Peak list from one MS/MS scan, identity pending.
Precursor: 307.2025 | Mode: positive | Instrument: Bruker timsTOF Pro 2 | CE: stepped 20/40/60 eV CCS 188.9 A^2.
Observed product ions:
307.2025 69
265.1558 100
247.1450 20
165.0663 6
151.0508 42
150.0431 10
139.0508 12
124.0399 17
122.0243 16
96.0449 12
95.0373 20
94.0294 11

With [M+H]+ as the ion type, we get M = 307.2025 - 1.0073 = 306.1952.
14 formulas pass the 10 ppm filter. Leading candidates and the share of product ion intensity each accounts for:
C10H26N8OS +0.6 ppm, 61%
C17H26N2O3 +2.9 ppm, 100%
C12H27ClN6O +5.7 ppm, 91%
Formula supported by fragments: C17H26N2O3, +2.9 ppm, RDBE 6.
Annotated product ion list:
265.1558 C14H21N2O3+, loss of propene (C3H6)
247.1450 C14H19N2O2+, loss of C3H8O
151.0508 C7H7N2O2+, loss of C10H20O
139.0508 C6H7N2O2+, loss of C11H20O
124.0399 C6H6NO2+, loss of C11H21NO
122.0243 C6H4NO2+, loss of C11H23NO
96.0449 C5H6NO+, loss of C12H21NO2
95.0373 C5H5NO+, loss of C12H22NO2
94.0294 C5H4NO+, loss of C12H23NO2
Identified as CC(C)Oc1cncc(C(=O)NCC(O)C2CCCCC2)c1 (molecular formula C17H26N2O3).
Without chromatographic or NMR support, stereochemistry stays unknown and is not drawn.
